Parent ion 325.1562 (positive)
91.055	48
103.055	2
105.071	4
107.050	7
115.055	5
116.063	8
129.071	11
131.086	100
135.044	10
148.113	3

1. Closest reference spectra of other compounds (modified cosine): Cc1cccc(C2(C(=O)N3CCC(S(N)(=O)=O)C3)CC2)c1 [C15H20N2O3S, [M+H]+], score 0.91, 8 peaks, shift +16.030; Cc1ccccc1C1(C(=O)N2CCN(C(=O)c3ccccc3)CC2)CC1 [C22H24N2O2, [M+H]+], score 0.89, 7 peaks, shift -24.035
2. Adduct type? [M+H]+
3. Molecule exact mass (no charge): 324.1474
4. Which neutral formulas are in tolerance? C19H20N2O3 (+4.7 ppm), C16H24N2O3S (-5.7 ppm), C14H21ClN6O (+7.4 ppm), C12H17FN8O2 (+9.5 ppm); 41 CHNOPSFCl formulas within 10 ppm
5. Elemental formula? C19H20N2O3
6. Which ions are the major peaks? 135.044 C8H7O2+, 131.086 C10H11+, 129.071 C10H9+, 116.063 C9H8+, 91.055 C7H7+
7. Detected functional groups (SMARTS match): carboxylic acid; urea; benzene ring
8. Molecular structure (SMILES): O=C(NCc1ccc(C(=O)O)cc1)NCC1CC1c1ccccc1
9. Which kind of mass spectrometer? Bruker timsTOF Pro 2
10. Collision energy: 40 eV
11. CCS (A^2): 181.3
